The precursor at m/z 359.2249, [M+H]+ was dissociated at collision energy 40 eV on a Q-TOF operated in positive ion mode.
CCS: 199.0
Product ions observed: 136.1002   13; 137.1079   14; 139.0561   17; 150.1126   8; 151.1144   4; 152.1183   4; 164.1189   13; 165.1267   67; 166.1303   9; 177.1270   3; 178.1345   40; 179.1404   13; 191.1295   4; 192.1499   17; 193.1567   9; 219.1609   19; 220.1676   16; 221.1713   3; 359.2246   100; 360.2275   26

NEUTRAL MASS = 358.2169
FRAGMENTS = 219.1609 C12H19N4+; 192.1499 C11H18N3+; 191.1295 C10H15N4+; 139.0561 C8H8FO+; 137.1079 C8H13N2+
FORMULA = C20H27FN4O
GROUPS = methoxy; tertiary amine; aniline nitrogen; benzene ring; piperazine; pyrimidine; aryl fluoride
SMILES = COc1ccc(CN2CCN(c3cc(C)nc(C(C)C)n3)CC2)cc1F
